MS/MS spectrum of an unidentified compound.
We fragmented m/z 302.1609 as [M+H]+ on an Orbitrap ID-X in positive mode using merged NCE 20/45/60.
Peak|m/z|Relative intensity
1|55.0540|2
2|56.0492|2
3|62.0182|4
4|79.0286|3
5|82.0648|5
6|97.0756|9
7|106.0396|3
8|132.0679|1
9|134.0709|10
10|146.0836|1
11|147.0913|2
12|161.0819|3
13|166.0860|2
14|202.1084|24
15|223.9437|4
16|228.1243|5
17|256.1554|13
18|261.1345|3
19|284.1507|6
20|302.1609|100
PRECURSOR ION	C15H20N5O2+
FRAGMENTS	284.1507 C15H18N5O+, 256.1554 C14H18N5+, 202.1084 C10H12N5+, 134.0709 C7H8N3+, 97.0756 C5H9N2+
NEUTRAL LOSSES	H2O (water) to 284.1507, CH2O2 (formic acid (or H2O + CO)) to 256.1554
FORMULA	C15H19N5O2
SMILES	OC(=O)C1CCCN(c2ccc(-n3nc(C)cc3C)nn2)C1
